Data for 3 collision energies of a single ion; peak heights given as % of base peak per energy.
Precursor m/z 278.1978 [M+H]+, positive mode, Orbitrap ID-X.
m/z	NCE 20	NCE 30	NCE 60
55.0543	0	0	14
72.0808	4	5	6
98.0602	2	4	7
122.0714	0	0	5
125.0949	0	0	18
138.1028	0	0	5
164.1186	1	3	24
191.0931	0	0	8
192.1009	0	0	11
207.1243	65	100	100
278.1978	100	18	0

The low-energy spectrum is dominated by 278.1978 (C14H24N5O+), the high-energy spectrum by 207.1243 (C10H15N4O+).
Q: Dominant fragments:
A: 207.1243 C10H15N4O+; 192.1009 C9H12N4O+; 164.1186 C9H14N3+; 125.0949 C6H11N3+; 55.0543 C4H7+
Q: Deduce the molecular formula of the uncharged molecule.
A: C14H23N5O
Q: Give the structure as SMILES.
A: CC(C)c1nnc2n1CC(NC(=O)N1CCCC1)CC2
Q: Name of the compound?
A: N-[3-(propan-2-yl)-5H,6H,7H,8H-[1,2,4]triazolo[4,3-a]pyridin-6-yl]pyrrolidine-1-carboxamide
